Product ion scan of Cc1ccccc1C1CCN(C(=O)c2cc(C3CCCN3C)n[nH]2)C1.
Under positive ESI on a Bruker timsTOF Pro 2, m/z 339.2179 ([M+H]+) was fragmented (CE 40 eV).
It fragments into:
84.0803 36 C5H10N+
91.0541 5 C7H7+
95.0241 11 C4H3N2O+
119.0491 6
135.0552 11 C7H7N2O+
145.1017 19 C11H13+
147.0556 100 C8H7N2O+
178.0975 45 C9H12N3O+
